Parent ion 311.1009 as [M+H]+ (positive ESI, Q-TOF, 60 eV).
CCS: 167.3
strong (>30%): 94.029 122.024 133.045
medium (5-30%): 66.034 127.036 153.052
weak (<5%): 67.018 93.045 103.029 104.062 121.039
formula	C15H13F3N2O2
smiles	O=C(NCCc1ccc(C(F)(F)F)cc1)c1cccnc1O
